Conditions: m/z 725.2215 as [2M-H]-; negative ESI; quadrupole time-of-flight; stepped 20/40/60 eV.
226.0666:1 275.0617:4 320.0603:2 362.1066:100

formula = C18H21NO5S
rdbe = 9
smiles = CCCOc1cc(C)c(C)cc1S(=O)(=O)Nc1cccc(C(=O)O)c1
